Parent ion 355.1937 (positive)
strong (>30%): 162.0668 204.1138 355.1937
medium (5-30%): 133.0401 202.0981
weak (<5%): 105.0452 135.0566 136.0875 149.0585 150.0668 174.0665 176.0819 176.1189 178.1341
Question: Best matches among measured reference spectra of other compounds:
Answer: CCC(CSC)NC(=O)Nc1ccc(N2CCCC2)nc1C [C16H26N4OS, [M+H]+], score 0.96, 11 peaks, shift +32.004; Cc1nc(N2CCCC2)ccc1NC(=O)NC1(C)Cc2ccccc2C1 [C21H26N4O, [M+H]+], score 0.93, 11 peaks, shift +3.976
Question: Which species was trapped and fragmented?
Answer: [M+H]+
Question: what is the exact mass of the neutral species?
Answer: 354.1856
Question: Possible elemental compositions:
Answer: C20H23FN4O (+2.4 ppm), C13H31N4O3PS (+2.8 ppm), C18H33Cl2FO (-8.0 ppm), C13H28FN4O4P (+9.0 ppm); 46 CHNOPSFCl formulas within 10 ppm
Question: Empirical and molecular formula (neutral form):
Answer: C20H23FN4O
Question: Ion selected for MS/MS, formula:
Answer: C20H24FN4O+
Question: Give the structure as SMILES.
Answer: Cc1nc(N2CCCC2)ccc1NC(=O)NC1(c2ccccc2F)CC1
Question: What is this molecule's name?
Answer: 3-[1-(2-fluorophenyl)cyclopropyl]-1-[2-methyl-6-(pyrrolidin-1-yl)pyridin-3-yl]urea
Question: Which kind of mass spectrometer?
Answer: Bruker timsTOF Pro 2
Question: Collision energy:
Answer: 20/40/60 eV combined
Question: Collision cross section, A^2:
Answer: 190.9
